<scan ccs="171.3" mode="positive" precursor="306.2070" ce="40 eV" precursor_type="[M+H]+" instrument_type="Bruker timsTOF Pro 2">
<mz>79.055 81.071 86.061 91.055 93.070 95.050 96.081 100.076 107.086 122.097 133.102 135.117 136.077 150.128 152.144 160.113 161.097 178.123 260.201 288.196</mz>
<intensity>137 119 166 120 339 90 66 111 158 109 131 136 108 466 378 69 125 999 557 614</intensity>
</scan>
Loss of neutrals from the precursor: H2O (water) to 288.196, CH2O2 (formic acid (or H2O + CO)) to 260.201. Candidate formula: C18H27NO3. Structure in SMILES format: O=C(O)CC1(CC(=O)N2CCCC3(CC=CCC3)C2)CCC1.
